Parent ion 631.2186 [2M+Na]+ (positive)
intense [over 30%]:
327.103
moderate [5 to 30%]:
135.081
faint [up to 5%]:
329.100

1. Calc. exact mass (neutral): 304.1133
2. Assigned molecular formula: C17H20O3S
3. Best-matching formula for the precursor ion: C34H40NaO6S2+
4. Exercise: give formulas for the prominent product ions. 327.103 C17H20NaO3S+, 135.081 C9H11O+
5. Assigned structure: COc1ccc(C)cc1CS(=O)(=O)CCc1ccccc1
6. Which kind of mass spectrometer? Bruker timsTOF Pro 2
7. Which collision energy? 20/40/60 eV combined
8. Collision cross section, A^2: 237.7
